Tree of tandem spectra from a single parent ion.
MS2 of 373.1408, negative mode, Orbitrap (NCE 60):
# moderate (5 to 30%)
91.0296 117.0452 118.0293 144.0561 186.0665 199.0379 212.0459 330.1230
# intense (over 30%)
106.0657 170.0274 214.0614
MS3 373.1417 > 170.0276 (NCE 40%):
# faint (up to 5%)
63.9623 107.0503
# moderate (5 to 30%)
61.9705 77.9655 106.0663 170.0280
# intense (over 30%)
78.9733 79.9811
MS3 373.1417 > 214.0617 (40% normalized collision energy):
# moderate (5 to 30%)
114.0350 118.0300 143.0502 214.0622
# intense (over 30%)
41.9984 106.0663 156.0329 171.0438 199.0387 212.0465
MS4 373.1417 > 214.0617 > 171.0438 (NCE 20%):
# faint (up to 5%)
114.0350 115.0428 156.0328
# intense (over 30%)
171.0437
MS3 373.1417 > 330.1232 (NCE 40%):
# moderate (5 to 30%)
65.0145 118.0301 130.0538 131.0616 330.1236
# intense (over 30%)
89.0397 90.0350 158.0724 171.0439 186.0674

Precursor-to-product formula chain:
C20H17N6O2- -(C9H9N3)-> C11H8N3O2- -(C2H3O)-> C9H5N3O-
Question: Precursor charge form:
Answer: [M-H]-
Question: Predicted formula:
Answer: C20H18N6O2
Question: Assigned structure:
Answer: COc1cccc(-c2cc(NC(=O)c3cccc(-n4cccn4)n3)n(C)n2)c1
